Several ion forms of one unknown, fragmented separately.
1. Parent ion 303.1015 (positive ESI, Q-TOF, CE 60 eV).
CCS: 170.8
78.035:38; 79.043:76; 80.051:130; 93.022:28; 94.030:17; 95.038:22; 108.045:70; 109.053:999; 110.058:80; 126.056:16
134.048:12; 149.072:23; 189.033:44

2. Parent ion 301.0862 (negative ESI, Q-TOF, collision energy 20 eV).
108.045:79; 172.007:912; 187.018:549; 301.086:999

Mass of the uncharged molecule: 302.0942 from 303.1015 as [M+H]+, 302.0935 from 301.0862 as [M-H]-.
formula: C12H18N2O5S
fragments: from the [M-H]- precursor, 187.018 C6H7N2O3S-, 172.007 C6H6NO3S-, 108.045 C6H6NO-
name: (2S)-2-(5-methoxypyridine-3-sulfonamido)-4-methylpentanoic acid
smiles: COc1cncc(S(=O)(=O)NC(CC(C)C)C(=O)O)c1
